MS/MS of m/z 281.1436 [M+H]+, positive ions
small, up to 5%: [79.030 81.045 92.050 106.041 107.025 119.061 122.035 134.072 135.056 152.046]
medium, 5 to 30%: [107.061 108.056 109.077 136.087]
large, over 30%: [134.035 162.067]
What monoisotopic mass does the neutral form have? 280.1358
Formula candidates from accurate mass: C14H26Cl2O (+0.9 ppm), C13H20N4OS (+1.9 ppm), C8H15F3N8 (-3.0 ppm), C10H18F2N4O3 (+5.8 ppm); 18 CHNOPSFCl formulas within 10 ppm
Which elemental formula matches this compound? C13H20N4OS
Deduced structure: CCC(CSC)NC(=O)Nc1cnc(C2CC2)nc1
Which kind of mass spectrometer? Bruker timsTOF Pro 2
CE: 40 eV
CCS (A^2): 172.9
